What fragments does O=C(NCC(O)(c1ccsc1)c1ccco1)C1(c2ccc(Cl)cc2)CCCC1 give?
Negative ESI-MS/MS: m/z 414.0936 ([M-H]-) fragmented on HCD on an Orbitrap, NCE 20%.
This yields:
- W [below 5%]: 150.019 [C7H4NO3-]	234.021 [C11H8NO3S-]
- M [5-30%]: 165.996 [C7H4NO2S-]	177.047 [C11H10Cl-]	414.093 [C22H21ClNO3S-]
- S [above 30% of base peak]: 330.089 [C18H17ClNO3-]	346.066 [C18H17ClNO2S-]
